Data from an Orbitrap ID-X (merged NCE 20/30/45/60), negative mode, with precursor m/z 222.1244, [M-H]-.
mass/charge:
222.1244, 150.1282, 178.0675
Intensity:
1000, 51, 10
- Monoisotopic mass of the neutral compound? 223.1321
- Molecular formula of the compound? C11H17N3O2
- Compound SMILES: CC(C)Cn1nnc2c1CC(C(=O)O)CC2
